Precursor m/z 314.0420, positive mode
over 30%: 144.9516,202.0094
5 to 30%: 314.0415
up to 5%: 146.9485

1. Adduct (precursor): [M+H]+
2. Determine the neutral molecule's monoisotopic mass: 313.0340
3. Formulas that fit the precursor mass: C14H13ClFNO2S (+2.5 ppm), C14H7F4NO3 (-4.7 ppm), C13H2F3N7 (+7.5 ppm), C10H17FNO3PS2 (-7.8 ppm), C6H14F3N3O4S2 (-9.8 ppm); 77 CHNOPSFCl formulas within 10 ppm
4. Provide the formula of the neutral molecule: C14H13ClFNO2S
5. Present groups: amide, benzene ring, thiophene, aryl fluoride, aryl chloride
6. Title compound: 5-chloro-N-[1-(3-fluorophenoxy)propan-2-yl]thiophene-2-carboxamide
7. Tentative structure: CC(COc1cccc(F)c1)NC(=O)c1ccc(Cl)s1
8. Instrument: Bruker timsTOF Pro 2
9. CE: 20 eV
10. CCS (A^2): 170.4
